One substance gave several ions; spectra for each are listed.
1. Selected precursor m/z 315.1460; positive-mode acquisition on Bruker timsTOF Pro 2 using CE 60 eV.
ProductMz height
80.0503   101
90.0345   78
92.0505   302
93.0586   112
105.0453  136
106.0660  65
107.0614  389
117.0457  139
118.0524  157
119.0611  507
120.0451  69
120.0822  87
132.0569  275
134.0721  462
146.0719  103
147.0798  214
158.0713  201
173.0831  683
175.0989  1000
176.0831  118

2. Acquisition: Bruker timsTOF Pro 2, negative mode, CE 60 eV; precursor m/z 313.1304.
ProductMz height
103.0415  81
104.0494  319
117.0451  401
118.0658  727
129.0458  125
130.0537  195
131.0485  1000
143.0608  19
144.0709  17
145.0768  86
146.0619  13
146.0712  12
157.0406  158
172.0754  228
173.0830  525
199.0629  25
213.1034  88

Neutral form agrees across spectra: 314.1387 from 315.1460 as [M+H]+, 314.1377 from 313.1304 as [M-H]-.
Question: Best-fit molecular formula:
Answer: C16H18N4O3
Question: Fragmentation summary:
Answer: from the [M+H]+ precursor, 175.0989 C9H11N4+, 173.0831 C9H9N4+, 158.0713 C9H8N3+, 93.0586 C6H7N+, 92.0505 C6H6N+
Question: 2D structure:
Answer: Cc1n[nH]c(-c2ccc(NC(=O)C3CCC(C(=O)O)C3)cc2)n1
